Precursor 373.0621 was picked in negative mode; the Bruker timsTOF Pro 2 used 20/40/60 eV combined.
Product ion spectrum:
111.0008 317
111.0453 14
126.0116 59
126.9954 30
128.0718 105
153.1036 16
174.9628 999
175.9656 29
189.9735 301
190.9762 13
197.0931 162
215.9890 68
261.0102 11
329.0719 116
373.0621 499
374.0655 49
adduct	[M-H]-
neutral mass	374.0703
precursor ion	C15H18ClN2O5S-
fragments	189.9735 C6H5ClNO2S-; 174.9628 C6H4ClO2S-; 111.0008 C6H4Cl-
formula	C15H19ClN2O5S
rdbe	7
groups	carboxylic acid, amide, sulfonamide, benzene ring, aryl chloride
name	2-[2-(4-chlorobenzenesulfonamido)propanamido]hex-5-enoic acid
smiles	C=CCCC(NC(=O)C(C)NS(=O)(=O)c1ccc(Cl)cc1)C(=O)O
